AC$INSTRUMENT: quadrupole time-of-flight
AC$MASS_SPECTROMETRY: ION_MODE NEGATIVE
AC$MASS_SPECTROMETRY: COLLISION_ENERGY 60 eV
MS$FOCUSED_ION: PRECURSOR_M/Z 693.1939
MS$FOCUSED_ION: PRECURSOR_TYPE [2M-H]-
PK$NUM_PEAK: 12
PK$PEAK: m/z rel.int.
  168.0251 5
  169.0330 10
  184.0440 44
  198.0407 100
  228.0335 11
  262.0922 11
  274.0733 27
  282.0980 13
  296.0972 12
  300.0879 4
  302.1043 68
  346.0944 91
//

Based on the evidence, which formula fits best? C15H19F2NO4S. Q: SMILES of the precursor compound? CC1(C)C(CNS(=O)(=O)c2ccc(CCC(=O)O)cc2)C1(F)F.
